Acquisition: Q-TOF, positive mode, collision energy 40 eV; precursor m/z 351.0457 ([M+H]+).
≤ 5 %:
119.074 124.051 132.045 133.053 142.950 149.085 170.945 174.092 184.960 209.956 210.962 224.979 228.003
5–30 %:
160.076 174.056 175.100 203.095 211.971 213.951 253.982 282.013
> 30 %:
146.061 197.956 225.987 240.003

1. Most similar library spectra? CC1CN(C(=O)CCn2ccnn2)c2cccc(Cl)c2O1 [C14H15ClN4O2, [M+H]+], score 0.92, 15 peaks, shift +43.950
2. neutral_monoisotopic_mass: 350.0378
3. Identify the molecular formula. C14H15BrN4O2
4. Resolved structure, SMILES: CC1CN(C(=O)CCn2ccnn2)c2cc(Br)ccc2O1
